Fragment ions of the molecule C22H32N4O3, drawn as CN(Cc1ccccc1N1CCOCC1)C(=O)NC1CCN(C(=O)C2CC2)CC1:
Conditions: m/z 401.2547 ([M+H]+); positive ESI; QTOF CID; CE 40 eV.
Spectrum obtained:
Large: m/z 176.108
Medium: m/z 146.097 / 148.113 / 195.113
Small: m/z 118.066 / 127.087
Ion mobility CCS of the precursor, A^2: 199.0
